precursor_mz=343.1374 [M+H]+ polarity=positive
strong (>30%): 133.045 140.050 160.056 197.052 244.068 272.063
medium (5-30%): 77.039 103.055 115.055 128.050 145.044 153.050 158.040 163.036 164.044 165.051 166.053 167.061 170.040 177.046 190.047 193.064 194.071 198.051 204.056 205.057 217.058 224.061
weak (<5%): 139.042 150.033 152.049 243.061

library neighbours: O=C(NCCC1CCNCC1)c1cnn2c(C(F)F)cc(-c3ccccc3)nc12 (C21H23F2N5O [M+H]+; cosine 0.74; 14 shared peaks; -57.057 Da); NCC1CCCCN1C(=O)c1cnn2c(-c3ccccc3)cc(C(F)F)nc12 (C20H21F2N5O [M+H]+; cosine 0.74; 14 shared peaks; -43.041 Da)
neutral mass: 342.1292
candidate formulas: C18H16F2N4O (+2.6 ppm), C10H15FN10O3 (-3.3 ppm), C10H20F6N4S (-3.4 ppm), C14H22ClF3N2O2 (-6.0 ppm); 67 CHNOPSFCl formulas within 10 ppm
formula: C18H16F2N4O
diagnostic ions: 77.039 = phenyl
rdbe: 12
smiles: O=C(NCC1CC1)c1cnn2c(C(F)F)cc(-c3ccccc3)nc12
instrument: Bruker timsTOF Pro 2
collision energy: 60 eV
ccs: 181.9
